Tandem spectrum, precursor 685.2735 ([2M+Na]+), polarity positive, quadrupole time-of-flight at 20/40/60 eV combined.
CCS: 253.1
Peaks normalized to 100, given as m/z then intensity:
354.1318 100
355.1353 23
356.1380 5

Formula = C18H21NO5
